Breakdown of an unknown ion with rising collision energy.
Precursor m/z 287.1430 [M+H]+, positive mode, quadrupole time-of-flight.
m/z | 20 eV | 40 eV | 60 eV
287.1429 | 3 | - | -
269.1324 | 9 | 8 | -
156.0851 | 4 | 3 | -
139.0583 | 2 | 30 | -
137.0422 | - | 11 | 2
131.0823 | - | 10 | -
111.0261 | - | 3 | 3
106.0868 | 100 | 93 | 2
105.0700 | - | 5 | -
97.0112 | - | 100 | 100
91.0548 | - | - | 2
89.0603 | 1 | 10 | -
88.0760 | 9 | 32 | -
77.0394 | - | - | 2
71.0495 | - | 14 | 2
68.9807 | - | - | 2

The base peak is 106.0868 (C4H12NO2+) when the collision energy is low and 97.0112 (C5H5S+) when it is high.
FRAGMENTS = 139.0583 C8H11S+; 137.0422 C8H9S+; 106.0868 C4H12NO2+; 97.0112 C5H5S+; 89.0603 C4H9O2+; 88.0760 C4H10NO+; 71.0495 C4H7O+
FORMULA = C13H22N2O3S
SMILES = CC(CNC(=O)NC(C)(CO)CO)Cc1cccs1
